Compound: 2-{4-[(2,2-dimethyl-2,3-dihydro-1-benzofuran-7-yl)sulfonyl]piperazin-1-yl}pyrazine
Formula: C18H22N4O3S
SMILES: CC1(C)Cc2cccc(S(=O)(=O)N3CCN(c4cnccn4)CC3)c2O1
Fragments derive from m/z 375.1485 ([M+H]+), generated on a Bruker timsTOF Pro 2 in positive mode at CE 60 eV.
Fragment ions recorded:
abundant (30-100%): m/z 91.0553 [C7H7+], 96.0568 [C4H6N3+], 122.0723 [C6H8N3+], 123.0797
less abundant (5-30%): m/z 81.0455 [C4H5N2+], 108.0564 [C5H6N3+], 109.0644, 119.0868 [C9H11+], 120.0567 [C6H6N3+], 131.0499 [C9H7O+], 136.0876 [C7H10N3+], 165.1149 [C8H13N4+]
CCS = 186.9
